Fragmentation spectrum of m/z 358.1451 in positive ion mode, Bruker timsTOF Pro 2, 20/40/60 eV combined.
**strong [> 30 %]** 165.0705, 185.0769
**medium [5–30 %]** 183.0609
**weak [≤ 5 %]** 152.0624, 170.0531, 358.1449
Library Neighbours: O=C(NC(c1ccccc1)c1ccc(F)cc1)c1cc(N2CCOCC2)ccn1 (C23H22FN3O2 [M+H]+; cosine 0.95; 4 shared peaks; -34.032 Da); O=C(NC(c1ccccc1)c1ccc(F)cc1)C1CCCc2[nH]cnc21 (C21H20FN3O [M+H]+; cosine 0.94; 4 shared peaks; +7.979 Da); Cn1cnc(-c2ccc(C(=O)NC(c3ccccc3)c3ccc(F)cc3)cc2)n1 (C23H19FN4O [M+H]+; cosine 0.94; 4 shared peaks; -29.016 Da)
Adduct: [M+H]+
Formula: C20H20FNO4
Fragments: 185.0769 C13H10F+, 183.0609 C13H8F+
Groups: carboxylic acid, amide, benzene ring, aryl fluoride
Smiles: CC1CC(C(=O)NC(c2ccccc2)c2ccc(F)cc2)OC1C(=O)O
Name: rac-(2R,3R,5R)-5-{[(4-fluorophenyl)(phenyl)methyl]carbamoyl}-3-methyloxolane-2-carboxylic acid
